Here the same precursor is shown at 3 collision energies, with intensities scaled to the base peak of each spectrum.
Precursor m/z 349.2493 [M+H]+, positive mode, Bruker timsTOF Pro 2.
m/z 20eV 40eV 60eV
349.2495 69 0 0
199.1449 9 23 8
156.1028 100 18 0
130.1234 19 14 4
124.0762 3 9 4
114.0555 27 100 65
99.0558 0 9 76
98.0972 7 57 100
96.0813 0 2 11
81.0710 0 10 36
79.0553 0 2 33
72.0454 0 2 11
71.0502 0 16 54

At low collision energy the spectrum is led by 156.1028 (C8H14NO2+); at high energy, 98.0972 (C6H12N+) takes over.
Formula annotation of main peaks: 199.1449 C10H19N2O2+; 156.1028 C8H14NO2+; 130.1234 C7H16NO+; 114.0555 C5H8NO2+; 99.0558 C4H7N2O+; 98.0972 C6H12N+; 96.0813 C6H10N+; 81.0710 C6H9+. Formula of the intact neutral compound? C20H32N2O3. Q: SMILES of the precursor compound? COC1CCN(C(=O)NCCOc2ccc(C(C)(C)C)cc2)C(C)C1. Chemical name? N-[2-(4-tert-butylphenoxy)ethyl]-4-methoxy-2-methylpiperidine-1-carboxamide.
